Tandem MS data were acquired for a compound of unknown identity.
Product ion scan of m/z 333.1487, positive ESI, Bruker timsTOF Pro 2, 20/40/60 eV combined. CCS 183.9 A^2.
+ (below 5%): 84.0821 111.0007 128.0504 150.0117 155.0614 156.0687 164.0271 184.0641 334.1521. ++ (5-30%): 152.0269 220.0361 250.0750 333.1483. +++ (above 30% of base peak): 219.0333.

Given [M+H]+, one obtains M = 333.1487 - 1.0073 = 332.1414 Da.
Elemental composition C17H21ClN4O (+3.1 ppm, RDBE 9), picked from 58 formulas within 10 ppm.
Subformula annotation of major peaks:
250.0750 C12H13ClN3O+, loss of C5H9N
219.0333 C11H8ClN2O+, loss of C6H14N2
156.0687 C10H8N2+, loss of C7H14ClN2O
Structural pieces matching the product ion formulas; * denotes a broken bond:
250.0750 *N(C)C(=O)c1cnn(-c2ccccc2Cl)c1C
219.0333 *C(=O)c1cnn(-c2ccccc2Cl)c1C
156.0687 *c1ccccc1-n1ncc(*)c1C
Compound: CN(C(=O)c1cnn(-c2ccccc2Cl)c1C)C1CCNCC1; Formula: C17H21ClN4O
